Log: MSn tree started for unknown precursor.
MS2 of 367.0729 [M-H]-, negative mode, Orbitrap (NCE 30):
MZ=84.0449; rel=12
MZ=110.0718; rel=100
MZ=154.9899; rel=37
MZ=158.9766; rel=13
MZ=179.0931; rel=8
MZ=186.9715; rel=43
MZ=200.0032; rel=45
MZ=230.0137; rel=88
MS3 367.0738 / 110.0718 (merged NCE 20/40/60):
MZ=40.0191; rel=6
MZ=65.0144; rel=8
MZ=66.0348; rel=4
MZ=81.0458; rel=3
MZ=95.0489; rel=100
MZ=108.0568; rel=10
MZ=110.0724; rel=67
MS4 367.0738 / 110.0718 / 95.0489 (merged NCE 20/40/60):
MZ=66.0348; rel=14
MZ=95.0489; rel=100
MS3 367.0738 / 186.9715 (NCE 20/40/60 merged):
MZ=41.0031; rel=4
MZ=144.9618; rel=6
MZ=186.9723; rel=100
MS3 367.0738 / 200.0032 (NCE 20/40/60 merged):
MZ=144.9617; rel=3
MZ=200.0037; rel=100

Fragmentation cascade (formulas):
C16H17Cl2N4O2-, minus C11H9Cl2NO2 gives C5H8N3-, minus CH3 gives C4H5N3-
C16H17Cl2N4O2-, minus C8H12N4O gives C8H5Cl2O-
C16H17Cl2N4O2-, minus C7H9N3O2 gives C9H8Cl2N-
Q: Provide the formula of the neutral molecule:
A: C16H18Cl2N4O2
Q: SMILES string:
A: n1(C)nc(C)cc1NC(=O)N1CCOC(c2ccc(Cl)c(Cl)c2)C1
